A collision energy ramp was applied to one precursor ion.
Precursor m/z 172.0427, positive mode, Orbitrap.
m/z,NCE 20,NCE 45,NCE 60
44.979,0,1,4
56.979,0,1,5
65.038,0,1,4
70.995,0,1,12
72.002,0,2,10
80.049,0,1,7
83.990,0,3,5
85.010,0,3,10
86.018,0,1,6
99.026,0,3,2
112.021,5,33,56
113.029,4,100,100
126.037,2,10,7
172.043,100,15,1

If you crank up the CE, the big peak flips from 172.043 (C7H10NO2S+) to 113.029 (C5H7NS+).
Q: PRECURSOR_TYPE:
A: [M+H]+
Q: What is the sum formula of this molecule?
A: C7H9NO2S
Q: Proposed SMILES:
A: Cc1ncsc1CCC(=O)O
